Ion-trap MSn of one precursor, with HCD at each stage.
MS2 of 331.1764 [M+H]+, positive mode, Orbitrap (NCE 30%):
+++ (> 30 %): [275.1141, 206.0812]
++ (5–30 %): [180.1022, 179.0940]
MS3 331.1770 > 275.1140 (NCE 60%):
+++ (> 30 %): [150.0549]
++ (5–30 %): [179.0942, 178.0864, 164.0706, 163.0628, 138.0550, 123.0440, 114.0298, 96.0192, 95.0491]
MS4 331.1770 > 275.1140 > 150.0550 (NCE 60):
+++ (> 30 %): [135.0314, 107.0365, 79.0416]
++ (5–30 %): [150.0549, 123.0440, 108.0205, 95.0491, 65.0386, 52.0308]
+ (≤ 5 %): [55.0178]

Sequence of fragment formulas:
C17H23N4O3+ -(C4H8)-> C13H15N4O3+ -(C5H7N3O)-> C8H8NO2+
- What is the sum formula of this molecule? C17H22N4O3
- Identified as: 4-(1-tert-butyl-1H-1,2,4-triazole-3-carbonyl)-6-methoxy-2-methyl-3,4-dihydro-2H-1,4-benzoxazine
- Translate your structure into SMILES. c12ccc(OC)cc1N(C(=O)c1ncn(C(C)(C)C)n1)CC(C)O2
